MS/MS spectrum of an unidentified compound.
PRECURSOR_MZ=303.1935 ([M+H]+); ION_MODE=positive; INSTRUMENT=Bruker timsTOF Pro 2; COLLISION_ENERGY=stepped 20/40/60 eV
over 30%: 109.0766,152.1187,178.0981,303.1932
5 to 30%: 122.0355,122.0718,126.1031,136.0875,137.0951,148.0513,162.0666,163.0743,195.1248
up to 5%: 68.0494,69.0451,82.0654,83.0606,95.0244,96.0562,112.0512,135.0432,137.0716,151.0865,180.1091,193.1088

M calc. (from [M+H]+): 303.1935 - 1.0073 = 302.1862 Da
For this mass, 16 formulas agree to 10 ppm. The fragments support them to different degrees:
C12H23FN6O2 -1.4 ppm, 64%
C15H22N6O +2.4 ppm, 99%
C13H27N4O2P -3.1 ppm, 64%
C19H26O3 -6.5 ppm, 58%
We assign C15H22N6O, which fits the MS/MS peaks best (+2.4 ppm; RDBE = 8).
Can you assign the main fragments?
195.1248 C9H15N4O+, loss of C6H8N2
178.0981 C9H12N3O+, loss of C6H11N3
162.0666 C8H8N3O+, loss of C7H15N3
152.1187 C8H14N3+, loss of C7H9N3O
148.0513 C7H6N3O+, loss of C8H17N3
126.1031 C6H12N3+, loss of C9H11N3O
109.0766 C6H9N2+, loss of C9H14N4O
Final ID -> CC(NC(=O)Nc1cnc(C(C)(C)C)nc1)c1cnn(C)c1 | C15H22N6O
